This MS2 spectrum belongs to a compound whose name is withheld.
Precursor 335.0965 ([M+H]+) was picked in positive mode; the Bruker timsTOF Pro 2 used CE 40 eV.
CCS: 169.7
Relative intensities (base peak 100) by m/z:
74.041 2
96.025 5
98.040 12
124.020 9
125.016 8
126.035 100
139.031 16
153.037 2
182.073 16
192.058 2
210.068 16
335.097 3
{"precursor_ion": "C17H17ClFN2O2+", "formula": "C17H16ClFN2O2", "rdbe": "10", "smiles": "CC1COC(c2ccccc2Cl)CN1C(=O)c1cncc(F)c1"}
